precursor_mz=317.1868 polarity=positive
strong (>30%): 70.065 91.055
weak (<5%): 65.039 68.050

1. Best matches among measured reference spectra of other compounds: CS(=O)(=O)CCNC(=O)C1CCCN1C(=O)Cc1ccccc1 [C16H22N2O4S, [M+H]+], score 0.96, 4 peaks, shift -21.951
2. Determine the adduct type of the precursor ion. [M+H]+
3. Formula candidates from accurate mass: C15H25FN2O4 (-1.0 ppm), C18H24N2O3 (+2.6 ppm), C8H22F2N8O3 (+3.9 ppm), C12H26F2N2O5 (-4.6 ppm), C16H21FN6 (-5.2 ppm); 24 CHNOPSFCl formulas within 10 ppm
4. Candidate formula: C18H24N2O3
5. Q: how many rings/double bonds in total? 8
6. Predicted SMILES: O=C(NC1CCOCC1)C1CCCN1C(=O)Cc1ccccc1
7. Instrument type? Bruker timsTOF Pro 2
8. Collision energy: 60 eV
9. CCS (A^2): 179.3
